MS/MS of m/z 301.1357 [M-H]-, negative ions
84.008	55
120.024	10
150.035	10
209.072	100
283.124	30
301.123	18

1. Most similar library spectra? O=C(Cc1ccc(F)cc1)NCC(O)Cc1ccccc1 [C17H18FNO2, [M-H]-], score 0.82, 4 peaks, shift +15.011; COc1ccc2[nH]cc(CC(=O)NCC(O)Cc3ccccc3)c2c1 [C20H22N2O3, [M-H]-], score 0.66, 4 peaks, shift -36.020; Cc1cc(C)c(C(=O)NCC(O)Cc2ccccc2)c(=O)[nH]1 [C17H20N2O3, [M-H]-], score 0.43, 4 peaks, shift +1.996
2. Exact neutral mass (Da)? 302.1431
3. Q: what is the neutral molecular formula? C17H19FN2O2
4. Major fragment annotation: 283.124 C17H16FN2O-, 84.008 C3H2NO2-
5. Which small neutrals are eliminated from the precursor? H2O (water) to 283.124
6. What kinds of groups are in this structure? alcohol; urea; benzene ring; aryl fluoride
7. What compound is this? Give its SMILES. O=C(NCc1ccc(F)cc1)NCC(O)Cc1ccccc1
8. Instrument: Orbitrap ID-X
9. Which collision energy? 15% (normalized)
